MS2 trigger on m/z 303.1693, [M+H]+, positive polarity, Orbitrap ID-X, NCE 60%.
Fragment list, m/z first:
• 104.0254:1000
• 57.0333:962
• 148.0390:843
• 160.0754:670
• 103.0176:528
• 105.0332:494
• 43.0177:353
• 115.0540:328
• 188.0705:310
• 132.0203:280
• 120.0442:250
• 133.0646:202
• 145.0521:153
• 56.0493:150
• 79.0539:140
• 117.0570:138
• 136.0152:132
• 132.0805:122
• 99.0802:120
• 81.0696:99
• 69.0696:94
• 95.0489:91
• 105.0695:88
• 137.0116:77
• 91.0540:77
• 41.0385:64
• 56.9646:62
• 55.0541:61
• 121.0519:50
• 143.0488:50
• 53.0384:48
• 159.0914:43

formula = C17H22N2O3
smiles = CC1(NC(=O)c2ccc(C(=O)NC3CC3)cc2)CCCOC1
